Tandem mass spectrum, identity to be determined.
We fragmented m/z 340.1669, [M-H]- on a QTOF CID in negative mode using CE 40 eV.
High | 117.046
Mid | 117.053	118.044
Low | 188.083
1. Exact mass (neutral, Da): 341.1739
2. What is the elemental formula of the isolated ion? C19H22N3O3-
3. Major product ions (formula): 188.083 C10H10N3O-; 118.044 C8H6O-; 117.046 C7H5N2-
4. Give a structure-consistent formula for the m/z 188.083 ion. C10H10N3O-
5. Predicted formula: C19H23N3O3
6. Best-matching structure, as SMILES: COC(=O)C1C2CCC(C2)C1NC(=O)CCn1cnc2ccccc21
